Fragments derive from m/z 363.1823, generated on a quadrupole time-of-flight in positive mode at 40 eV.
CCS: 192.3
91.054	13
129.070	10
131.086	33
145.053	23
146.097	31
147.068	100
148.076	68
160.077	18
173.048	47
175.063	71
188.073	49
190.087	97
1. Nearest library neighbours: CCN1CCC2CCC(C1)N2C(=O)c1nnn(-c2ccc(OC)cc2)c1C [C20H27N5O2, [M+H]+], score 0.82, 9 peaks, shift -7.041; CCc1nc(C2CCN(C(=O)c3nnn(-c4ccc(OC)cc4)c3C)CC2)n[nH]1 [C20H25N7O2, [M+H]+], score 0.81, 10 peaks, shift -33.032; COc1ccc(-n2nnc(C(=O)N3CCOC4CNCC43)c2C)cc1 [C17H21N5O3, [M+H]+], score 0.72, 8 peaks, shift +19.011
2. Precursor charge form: [M+H]+
3. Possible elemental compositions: C14H27F4N2O2P (+1.1 ppm), C21H22N4O2 (+2.1 ppm), C15H29F3O4S (+3.2 ppm), C14H27N4O5P (+8.6 ppm); 67 CHNOPSFCl formulas within 10 ppm
4. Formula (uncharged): C21H22N4O2
5. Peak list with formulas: 148.076 C9H10NO+, 147.068 C7H7N4+, 131.086 C10H11+
6. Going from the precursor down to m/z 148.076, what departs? C12H13N3O
7. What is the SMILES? c1cc(OC)ccc1-n1nnc(C(=O)N2Cc3ccccc3CC2C)c1C
